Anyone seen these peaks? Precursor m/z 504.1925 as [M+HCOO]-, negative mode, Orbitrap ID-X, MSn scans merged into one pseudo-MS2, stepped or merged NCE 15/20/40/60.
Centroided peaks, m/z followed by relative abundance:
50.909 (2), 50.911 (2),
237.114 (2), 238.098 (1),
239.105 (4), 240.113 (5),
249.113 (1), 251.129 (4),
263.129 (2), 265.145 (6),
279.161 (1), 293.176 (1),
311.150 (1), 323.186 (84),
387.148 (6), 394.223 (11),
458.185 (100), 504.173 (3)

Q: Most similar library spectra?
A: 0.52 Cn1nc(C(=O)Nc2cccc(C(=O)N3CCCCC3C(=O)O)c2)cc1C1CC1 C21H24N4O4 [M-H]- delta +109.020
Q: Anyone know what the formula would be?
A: C22H29N5O4S
Q: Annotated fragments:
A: 458.185 C22H28N5O4S-; 387.148 C19H23N4O3S-
Q: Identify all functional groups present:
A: sulfone, urea, benzene ring, morpholine, pyrimidine
Q: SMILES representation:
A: CCNC(=O)Nc1ccc(-c2nc(N3CCOCC3C)c3c(n2)C(C)(C)S(=O)(=O)C3)cc1
